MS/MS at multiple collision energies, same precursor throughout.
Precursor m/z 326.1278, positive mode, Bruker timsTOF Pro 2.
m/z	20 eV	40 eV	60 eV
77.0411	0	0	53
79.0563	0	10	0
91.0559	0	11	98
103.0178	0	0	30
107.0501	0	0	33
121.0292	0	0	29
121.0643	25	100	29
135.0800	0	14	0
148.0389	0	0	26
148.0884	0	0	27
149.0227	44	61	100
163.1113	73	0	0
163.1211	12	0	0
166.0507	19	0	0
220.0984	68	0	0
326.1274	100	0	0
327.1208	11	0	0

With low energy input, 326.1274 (C16H18FN3NaO2+) is the prominent product ion; with high energy input, 149.0227 (C6H3N3O2+) is.
Adduct	[M+Na]+
Formula	C16H18FN3O2
Smiles	CC(C)c1nnc(CCC(=O)N2CCc3ccc(F)cc32)o1
